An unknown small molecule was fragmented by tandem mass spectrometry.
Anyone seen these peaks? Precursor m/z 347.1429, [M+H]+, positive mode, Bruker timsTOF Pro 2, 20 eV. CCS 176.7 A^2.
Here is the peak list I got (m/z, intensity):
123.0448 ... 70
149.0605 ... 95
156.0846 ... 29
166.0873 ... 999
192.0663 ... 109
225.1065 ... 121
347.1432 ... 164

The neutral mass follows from [M+H]+ as 347.1429 - 1.0073 = 346.1356 Da.
Of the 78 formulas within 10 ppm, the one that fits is C18H22N2O3S (+1.5 ppm, RDBE 9).
Product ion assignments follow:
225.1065 C11H17N2OS+, loss of C7H6O2
192.0663 C10H10NO3+, loss of C8H13NS
166.0873 C9H12NO2+, loss of C9H11NOS
149.0605 C9H9O2+, loss of C9H14N2OS
123.0448 C7H7O2+, loss of C11H16N2OS
Bond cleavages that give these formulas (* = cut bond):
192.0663 *C(=O)N1CCOc2cc(O)ccc2C1
166.0873 *N1CCOc2cc(O)ccc2C1
149.0605 *CCOc1cc(O)ccc1C*
What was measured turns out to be CC(CNC(=O)N1CCOc2cc(O)ccc2C1)Cc1cccs1, i.e. C18H22N2O3S.
